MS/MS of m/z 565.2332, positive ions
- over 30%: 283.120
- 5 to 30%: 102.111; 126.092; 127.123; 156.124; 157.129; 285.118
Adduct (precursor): [2M+H]+. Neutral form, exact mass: 282.1135. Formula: C14H19ClN2O2. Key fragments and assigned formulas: 283.120 C14H20ClN2O2+, 156.124 C8H16N2O+, 127.123 C7H15N2+, 126.092 C7H12NO+. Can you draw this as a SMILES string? CC(Oc1ccccc1Cl)C(=O)N1CCC(CN)C1. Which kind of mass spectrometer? Bruker timsTOF Pro 2. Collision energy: stepped 20/40/60 eV. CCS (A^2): 228.2.
